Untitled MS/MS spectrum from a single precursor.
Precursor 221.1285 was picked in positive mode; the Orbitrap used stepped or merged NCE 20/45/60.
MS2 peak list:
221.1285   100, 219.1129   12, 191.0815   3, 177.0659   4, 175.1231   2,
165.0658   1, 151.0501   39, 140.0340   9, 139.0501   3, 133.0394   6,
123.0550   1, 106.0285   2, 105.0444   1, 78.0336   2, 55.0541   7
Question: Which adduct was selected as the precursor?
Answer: [M+H]+
Question: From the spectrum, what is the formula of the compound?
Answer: C12H16N2O2
Question: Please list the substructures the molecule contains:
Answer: carboxylic acid; aniline nitrogen; pyridine; piperidine
Question: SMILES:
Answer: CC1CCN(c2ccc(C(=O)O)cn2)CC1
